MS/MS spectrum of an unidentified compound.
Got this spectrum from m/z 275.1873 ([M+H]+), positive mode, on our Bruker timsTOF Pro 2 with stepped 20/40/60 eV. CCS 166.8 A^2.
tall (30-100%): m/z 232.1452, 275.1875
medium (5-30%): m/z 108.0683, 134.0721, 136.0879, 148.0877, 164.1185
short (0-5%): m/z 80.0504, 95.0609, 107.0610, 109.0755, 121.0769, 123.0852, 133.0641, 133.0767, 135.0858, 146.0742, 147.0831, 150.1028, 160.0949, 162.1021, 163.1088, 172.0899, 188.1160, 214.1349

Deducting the [M+H]+ adduct from the precursor gives 275.1873 - 1.0073 = 274.1800 Da.
Tolerance 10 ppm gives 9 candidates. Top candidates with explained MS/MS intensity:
C15H22N4O +2.4 ppm, 90%
C13H27N2O2P -3.6 ppm, 83%
C14H27ClN2O -4.3 ppm, 75%
C8H19FN10 +8.0 ppm, 74%
Most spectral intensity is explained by C15H22N4O; it sits at +2.4 ppm with RDBE 7.
With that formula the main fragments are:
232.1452 C13H18N3O+, loss of C2H5N
164.1185 C9H14N3+, loss of C6H9NO
162.1021 C9H12N3+, loss of C6H11NO
148.0877 C8H10N3+, loss of C7H13NO
136.0879 C7H10N3+, loss of C8H13NO
134.0721 C7H8N3+, loss of C8H15NO
108.0683 C6H8N2+, loss of C9H15N2O
Rough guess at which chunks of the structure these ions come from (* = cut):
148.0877 *c1ncnc2c1CN(C)CC2
136.0879 *c1ncnc2c1CN(*)CC2
134.0721 *c1ncnc2c1CN(*)CC2
Assigned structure N1(c2ncnc3c2CN(C)CC3)CCC(O)(C2CC2)C1; molecular formula C15H22N4O.
